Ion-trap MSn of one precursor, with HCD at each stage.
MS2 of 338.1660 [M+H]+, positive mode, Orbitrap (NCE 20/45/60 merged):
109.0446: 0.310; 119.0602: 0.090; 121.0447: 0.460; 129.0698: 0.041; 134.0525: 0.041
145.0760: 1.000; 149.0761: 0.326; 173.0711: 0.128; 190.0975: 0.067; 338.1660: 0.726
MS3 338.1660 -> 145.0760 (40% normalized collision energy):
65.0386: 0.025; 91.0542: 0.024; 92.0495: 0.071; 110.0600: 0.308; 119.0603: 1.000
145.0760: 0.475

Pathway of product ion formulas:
C20H21FN3O+ -(C11H12FNO)-> C9H9N2+
- Molecular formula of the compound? C20H20FN3O
- Report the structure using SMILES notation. Cc1cccn2c(CC(=O)NCC3(c4ccc(F)cc4)CC3)cnc12
